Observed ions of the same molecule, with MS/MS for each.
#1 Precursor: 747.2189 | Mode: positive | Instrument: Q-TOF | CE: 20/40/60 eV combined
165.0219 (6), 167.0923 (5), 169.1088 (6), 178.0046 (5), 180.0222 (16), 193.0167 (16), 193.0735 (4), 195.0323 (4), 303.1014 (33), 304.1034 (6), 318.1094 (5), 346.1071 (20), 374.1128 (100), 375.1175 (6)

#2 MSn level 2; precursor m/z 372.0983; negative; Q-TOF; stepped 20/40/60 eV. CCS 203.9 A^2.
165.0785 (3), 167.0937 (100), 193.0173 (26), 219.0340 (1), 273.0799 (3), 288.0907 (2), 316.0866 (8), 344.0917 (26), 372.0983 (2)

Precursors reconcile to 373.1058 from 747.2189 as [2M+H]+, 373.1056 from 372.0983 as [M-H]-.
Q: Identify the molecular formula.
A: C16H16ClN7O2
Q: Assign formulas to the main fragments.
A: from the [M-H]- precursor, 167.0937 C7H11N4O-, 165.0785 C7H9N4O-
Q: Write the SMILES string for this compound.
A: O=C(c1cn(-c2ccccc2Cl)nn1)N1CCCC(c2nc(=O)[nH][nH]2)C1
Q: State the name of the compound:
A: 5-{1-[1-(2-chlorophenyl)-1H-1,2,3-triazole-4-carbonyl]piperidin-3-yl}-2,3-dihydro-1H-1,2,4-triazol-3-one
